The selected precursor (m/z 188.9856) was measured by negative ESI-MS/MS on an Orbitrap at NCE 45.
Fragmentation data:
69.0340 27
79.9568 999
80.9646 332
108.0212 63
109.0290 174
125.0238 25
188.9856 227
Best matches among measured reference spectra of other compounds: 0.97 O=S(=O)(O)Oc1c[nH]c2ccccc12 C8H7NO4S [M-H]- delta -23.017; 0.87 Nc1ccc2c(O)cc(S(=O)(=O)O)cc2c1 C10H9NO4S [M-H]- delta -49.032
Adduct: [M-H]-
Formulas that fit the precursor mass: C4H8F2O2S2 (-2.6 ppm), C9H3ClN2O (-2.7 ppm), C7H7FOS2 (+3.4 ppm), C6H6O5S (-3.8 ppm); 5 CHNOPSFCl formulas within 5 ppm
Write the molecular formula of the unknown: C6H6O5S
Any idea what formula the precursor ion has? C6H5O5S-
Formula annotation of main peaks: 109.0290 C6H5O2-; 108.0212 C6H4O2-; 80.9646 HO3S-; 79.9568 O3S-
Signature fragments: 79.9568 = SO3 radical anion
SMILES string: c1cc(O)cc(S(=O)(=O)O)c1O
Proposed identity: 2,5-Dihydroxybenzenesulfonic Acid
